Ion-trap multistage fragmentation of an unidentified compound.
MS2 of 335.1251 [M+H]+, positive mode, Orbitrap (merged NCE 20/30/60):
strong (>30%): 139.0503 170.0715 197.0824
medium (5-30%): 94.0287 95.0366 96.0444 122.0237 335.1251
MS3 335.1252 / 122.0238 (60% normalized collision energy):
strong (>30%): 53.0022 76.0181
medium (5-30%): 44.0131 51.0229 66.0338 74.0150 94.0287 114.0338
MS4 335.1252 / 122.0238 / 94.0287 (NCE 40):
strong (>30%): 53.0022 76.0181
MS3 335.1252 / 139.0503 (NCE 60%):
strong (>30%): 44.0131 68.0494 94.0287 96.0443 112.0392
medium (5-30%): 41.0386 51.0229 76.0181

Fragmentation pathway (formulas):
C17H15N6O2+, minus C11H11N5 gives C6H4NO2+, minus CO gives C5H4NO+
C17H15N6O2+, minus C11H8N4 gives C6H7N2O2+
formula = C17H14N6O2
smiles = Cn1nc(-c2ccccc2)c2c(NC(=O)c3cncc(O)c3)[nH]nc21
